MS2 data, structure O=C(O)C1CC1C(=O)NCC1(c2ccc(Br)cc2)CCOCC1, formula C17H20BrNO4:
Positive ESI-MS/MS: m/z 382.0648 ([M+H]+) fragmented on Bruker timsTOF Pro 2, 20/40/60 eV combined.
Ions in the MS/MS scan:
Large (>30%) at m/z 168.9655 [C7H6Br+]	382.0649 [C17H21BrNO4+]	364.0543 [C17H19BrNO3+]	113.0238 [C5H5O3+]	235.0130 [C12H12Br+].
Medium (5-30%) at m/z 128.0629	156.0946 [C12H12+]	112.0401 [C5H6NO2+]	141.0704 [C11H9+]	270.0489 [C12H17BrNO+]	130.0775 [C10H10+]	130.0512 [C5H8NO3+]	115.0546	206.9811 [C10H8Br+]	143.0865 [C11H11+]	142.0519 [C6H8NO3+]	253.0234 [C12H14BrO+].
Small (<5%) at m/z 182.9787	334.0471 [C16H17BrNO2+]	178.0866 [C10H12NO2+].
Ion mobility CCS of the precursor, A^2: 183.6
